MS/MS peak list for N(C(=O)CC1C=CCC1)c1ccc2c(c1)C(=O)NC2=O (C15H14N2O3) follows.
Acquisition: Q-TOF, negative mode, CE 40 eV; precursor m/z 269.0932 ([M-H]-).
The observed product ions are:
{"peak_mz": [117.0463,145.0169,157.0403,160.0276,161.0352,201.0301,269.0930],
 "intensity": [0.074,0.039,0.068,0.058,1.000,0.872,0.047],
 "ann": ["C7H5N2-","C8H3NO2-","C9H5N2O-","C8H4N2O2-","C8H5N2O2-","C10H5N2O3-","C15H13N2O3-"]}
